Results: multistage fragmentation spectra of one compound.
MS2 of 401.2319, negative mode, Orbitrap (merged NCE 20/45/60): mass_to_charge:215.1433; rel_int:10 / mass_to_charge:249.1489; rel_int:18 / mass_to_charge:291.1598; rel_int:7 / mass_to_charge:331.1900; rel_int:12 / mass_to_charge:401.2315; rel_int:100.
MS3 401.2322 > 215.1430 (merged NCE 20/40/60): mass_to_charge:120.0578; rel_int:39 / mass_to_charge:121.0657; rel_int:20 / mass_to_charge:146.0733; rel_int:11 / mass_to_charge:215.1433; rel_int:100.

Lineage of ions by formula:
C24H33O5- -(C9H14O4)-> C15H19O-
1. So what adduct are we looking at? [M-H]-
2. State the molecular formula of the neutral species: C24H34O5
3. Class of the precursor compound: Lipids and lipid-like molecules > Steroids and steroid derivatives > Bile acids, alcohols and derivatives
4. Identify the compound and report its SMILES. O=C1CC2C(C(=O)CC3CC(=O)CCC32C)C2CCC(C(C)CCC(=O)O)C12C
5. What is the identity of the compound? dehydrocholic acid
